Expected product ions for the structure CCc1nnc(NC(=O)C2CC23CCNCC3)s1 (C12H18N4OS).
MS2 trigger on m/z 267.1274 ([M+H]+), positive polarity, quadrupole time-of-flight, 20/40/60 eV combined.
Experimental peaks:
peak 79.054 I=16 = C6H7+
peak 81.070 I=25 = C6H9+
peak 109.065 I=25 = C7H9O+
peak 130.044 I=100 = C4H8N3S+
peak 138.092 I=55 = C8H12NO+
peak 156.023 I=15 = C5H6N3OS+
peak 238.101 I=50 = C11H16N3OS+
peak 267.128 I=46 = C12H19N4OS+
Ion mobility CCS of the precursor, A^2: 160.6
